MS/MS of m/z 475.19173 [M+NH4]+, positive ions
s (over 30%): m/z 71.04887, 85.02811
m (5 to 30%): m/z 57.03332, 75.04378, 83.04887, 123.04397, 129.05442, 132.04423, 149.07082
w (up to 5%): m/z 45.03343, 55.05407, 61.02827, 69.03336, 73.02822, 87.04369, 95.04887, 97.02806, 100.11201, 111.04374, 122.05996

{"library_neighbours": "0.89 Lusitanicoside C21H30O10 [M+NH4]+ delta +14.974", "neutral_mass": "457.1584", "formula": "C20H27NO11", "fragments": "132.04423 C8H6NO+, 85.02811 C4H5O2+, 83.04887 C5H7O+, 71.04887 C4H7O+, 57.03332 C3H5O+", "smiles": "CC1OC(OC2C(OC(C#N)c3ccc(O)cc3)OC(CO)C(O)C2O)C(O)C(O)C1O", "instrument": "Orbitrap ID-X", "collision_energy": "NCE 60%"}
